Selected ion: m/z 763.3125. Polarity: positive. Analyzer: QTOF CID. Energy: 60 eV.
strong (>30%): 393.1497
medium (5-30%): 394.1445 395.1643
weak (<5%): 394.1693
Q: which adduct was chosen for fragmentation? [2M+Na]+. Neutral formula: C20H20F2N4O. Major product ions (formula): 393.1497 C20H20F2N4NaO+.
